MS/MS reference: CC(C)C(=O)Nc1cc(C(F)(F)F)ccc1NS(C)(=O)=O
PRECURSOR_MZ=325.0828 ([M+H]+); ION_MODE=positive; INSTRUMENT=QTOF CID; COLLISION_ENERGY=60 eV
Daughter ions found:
176.0558;100  175.0478;19  203.0426;13  148.0378;11  126.0592;10  80.0488;8  149.0427;6  107.0623;6  183.0389;5  157.0590;4  160.0387;4  177.0516;4  177.0651;4  134.0449;3  134.0486;3  203.0335;3
CCS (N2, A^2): 168.0
